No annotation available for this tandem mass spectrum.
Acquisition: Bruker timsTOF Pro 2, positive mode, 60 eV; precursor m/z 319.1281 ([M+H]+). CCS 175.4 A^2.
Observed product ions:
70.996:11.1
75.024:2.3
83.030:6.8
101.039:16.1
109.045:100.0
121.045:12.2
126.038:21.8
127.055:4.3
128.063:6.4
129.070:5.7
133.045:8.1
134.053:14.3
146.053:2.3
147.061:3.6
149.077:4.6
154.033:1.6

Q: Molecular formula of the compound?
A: C17H19FN2OS
Q: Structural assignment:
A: c1(C2(NC(=O)Cc3csc(CC)n3)CCC2)ccccc1F
